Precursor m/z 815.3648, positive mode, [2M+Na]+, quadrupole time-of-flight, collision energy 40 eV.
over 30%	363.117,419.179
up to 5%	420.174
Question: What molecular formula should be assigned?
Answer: C18H23F3N6O
Question: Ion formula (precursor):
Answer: C36H46F6N12NaO2+
Question: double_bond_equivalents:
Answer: 9
